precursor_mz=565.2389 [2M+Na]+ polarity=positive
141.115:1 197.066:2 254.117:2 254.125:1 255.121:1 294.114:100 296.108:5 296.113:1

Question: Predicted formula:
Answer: C13H21NO3S
Question: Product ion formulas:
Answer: 294.114 C13H21NNaO3S+
Question: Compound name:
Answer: 4-tert-butyl-N-(2-hydroxypropyl)benzene-1-sulfonamide
Question: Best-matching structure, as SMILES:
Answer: CC(O)CNS(=O)(=O)c1ccc(C(C)(C)C)cc1
Question: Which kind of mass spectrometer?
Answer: Bruker timsTOF Pro 2
Question: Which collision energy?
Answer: 40 eV
Question: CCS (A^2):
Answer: 252.4
